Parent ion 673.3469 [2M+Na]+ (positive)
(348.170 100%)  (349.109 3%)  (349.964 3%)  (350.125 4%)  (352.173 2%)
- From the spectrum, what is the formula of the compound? C19H23N3O2
- How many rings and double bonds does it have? 10
- Which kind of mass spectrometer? Bruker timsTOF Pro 2
- Which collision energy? 20 eV
- Collision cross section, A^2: 246.7
